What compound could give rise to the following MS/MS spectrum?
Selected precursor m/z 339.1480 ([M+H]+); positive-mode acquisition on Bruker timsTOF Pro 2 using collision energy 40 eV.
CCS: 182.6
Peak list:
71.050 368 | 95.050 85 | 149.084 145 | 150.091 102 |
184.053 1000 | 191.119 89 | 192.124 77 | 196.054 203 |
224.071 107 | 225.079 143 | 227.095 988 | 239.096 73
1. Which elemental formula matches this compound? C17H23ClN2O3
2. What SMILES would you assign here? COc1ccc(Cl)c(N2CCN(CC3(CC(=O)O)CC3)CC2)c1
